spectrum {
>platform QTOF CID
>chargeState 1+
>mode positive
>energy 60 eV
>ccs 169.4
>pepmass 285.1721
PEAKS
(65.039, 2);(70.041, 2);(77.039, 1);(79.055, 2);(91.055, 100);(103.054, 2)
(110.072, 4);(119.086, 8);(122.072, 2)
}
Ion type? [M+H]+
Theoretical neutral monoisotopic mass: 284.1637
Proposed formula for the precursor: C16H21N4O+
What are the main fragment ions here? 119.086 C9H11+; 110.072 C5H8N3+
Assignment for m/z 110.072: C5H8N3+
Precursor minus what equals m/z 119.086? C7H10N4O
Suggest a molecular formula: C16H20N4O
DBE: 9
Q: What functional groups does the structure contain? amide, benzene ring
Candidate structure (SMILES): CC(C)(C(=O)NCc1nncn1C1CC1)c1ccccc1
